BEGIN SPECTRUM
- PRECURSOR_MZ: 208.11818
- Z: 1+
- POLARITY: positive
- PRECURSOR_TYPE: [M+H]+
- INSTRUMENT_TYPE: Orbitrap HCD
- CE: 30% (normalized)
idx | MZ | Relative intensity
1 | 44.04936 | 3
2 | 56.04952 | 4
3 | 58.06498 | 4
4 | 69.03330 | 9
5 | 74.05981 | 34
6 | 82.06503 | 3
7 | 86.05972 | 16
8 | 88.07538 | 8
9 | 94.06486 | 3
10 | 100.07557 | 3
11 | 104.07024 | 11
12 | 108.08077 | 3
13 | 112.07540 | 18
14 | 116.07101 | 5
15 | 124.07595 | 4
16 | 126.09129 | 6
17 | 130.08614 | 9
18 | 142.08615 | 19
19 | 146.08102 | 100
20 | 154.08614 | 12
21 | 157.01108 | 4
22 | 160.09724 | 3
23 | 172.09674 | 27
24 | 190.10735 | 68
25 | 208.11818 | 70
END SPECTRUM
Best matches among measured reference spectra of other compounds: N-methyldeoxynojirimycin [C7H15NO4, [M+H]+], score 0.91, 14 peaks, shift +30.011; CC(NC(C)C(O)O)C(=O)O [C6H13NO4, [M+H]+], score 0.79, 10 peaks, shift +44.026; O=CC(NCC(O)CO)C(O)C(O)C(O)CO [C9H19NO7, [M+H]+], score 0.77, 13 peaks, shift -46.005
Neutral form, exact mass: 207.1107
Which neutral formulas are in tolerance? C8H17NO5 (+1.1 ppm), C9H21NS2 (-3.1 ppm)
Provide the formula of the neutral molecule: C8H17NO5
Peak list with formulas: 190.10735 C8H16NO4+; 146.08102 C6H12NO3+; 74.05981 C3H8NO+
Which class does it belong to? Organoheterocyclic compounds / Piperidines
Natural-product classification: Alkaloids > Ornithine alkaloids > Pyrrolidine alkaloids
Give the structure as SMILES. OCCN1CC(O)C(O)C(O)C1CO
Compound: Miglitol
Source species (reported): Hintonia latiflora
